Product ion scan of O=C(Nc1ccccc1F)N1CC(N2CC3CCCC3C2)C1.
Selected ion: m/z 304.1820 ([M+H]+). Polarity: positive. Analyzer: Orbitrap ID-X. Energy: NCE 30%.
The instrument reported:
56.0494 / 7; 95.0852 / 2; 99.0551 / 3; 111.0551 / 2; 112.1118 / 4; 124.1118 / 16; 138.1274 / 2; 150.1274 / 100; 165.1386 / 2; 167.1542 / 6; 193.1332 / 53; 304.1816 / 19
